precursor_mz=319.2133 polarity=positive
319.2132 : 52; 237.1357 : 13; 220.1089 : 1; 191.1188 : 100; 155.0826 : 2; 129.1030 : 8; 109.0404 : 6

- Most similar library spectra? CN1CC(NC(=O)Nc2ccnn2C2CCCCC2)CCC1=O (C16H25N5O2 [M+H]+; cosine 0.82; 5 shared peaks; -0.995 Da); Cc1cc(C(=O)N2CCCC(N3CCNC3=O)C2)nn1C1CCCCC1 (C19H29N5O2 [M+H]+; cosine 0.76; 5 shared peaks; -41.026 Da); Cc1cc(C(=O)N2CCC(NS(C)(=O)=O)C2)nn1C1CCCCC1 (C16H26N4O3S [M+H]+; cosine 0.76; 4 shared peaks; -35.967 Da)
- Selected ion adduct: [M+H]+
- Exact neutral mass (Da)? 318.2056
- Formulas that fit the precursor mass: C17H26N4O2 (+1.4 ppm), C14H27FN4O3 (-2.2 ppm), C12H27ClN8 (+4.1 ppm); 15 CHNOPSFCl formulas within 10 ppm
- Empirical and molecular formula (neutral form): C17H26N4O2
- Interpreted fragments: 237.1357 C11H17N4O2+; 191.1188 C11H15N2O+; 129.1030 C6H13N2O+; 109.0404 C5H5N2O+
- Putative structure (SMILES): Cc1c(C(=O)N2CC(C)C(C(N)=O)C2)cnn1C1CCCCC1
- Instrument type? Bruker timsTOF Pro 2
- Which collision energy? 20 eV
- Collision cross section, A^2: 181.8
